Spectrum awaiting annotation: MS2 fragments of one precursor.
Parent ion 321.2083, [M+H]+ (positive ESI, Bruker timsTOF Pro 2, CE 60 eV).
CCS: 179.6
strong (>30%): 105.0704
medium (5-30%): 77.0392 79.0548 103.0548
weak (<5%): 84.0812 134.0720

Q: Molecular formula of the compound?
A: C20H24N4
Q: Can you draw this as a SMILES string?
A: Cc1ccc(C#N)c(NC2CCN(C(C)c3ccccc3)CC2)n1
Q: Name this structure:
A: 6-methyl-2-{[1-(1-phenylethyl)piperidin-4-yl]amino}pyridine-3-carbonitrile
